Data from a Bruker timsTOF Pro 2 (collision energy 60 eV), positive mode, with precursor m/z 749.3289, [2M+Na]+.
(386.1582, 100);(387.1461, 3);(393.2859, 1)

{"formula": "C20H21N5O2", "fragments": "386.1582 C20H21N5NaO2+", "rdbe": "13"}
